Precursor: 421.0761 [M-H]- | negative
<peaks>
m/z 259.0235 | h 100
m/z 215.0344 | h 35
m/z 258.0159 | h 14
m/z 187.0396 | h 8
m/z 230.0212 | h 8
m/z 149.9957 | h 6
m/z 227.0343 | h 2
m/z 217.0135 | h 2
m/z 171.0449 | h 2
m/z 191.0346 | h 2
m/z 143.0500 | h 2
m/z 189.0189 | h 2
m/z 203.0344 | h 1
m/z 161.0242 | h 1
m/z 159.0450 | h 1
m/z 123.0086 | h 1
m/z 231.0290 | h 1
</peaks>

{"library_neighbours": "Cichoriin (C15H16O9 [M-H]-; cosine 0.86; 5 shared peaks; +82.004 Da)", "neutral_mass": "422.0849", "formula": "C19H18O11", "neutral_losses": "C6H10O5 (an anhydrohexose) to 259.0235", "class": "1-benzopyrans", "smiles": "O=c1c2c(O)cc(OC3OC(CO)C(O)C(O)C3O)cc2oc2c(O)ccc(O)c12", "instrument": "Orbitrap ID-X", "collision_energy": "60% (normalized)"}
